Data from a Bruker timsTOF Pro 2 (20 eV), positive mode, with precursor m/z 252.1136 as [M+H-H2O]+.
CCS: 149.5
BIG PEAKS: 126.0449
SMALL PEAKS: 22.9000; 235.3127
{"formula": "C12H16FN3O3", "smiles": "O=C(O)C(CNc1ncc(F)cn1)C1CCOCC1", "name": "3-[(5-fluoropyrimidin-2-yl)amino]-2-(oxan-4-yl)propanoic acid"}
